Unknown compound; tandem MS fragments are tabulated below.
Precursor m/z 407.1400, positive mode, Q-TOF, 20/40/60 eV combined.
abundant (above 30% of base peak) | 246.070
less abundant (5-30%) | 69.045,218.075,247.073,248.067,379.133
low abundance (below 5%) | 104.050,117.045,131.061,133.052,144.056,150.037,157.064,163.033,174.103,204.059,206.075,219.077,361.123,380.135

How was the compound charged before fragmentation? [M+H]+
MolecularFormula: C19H18N8OS
Q: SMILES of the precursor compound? Cc1ccc(-n2c(C)nnc2SCC(=O)Nc2ccc(-n3cnnn3)cc2)cc1
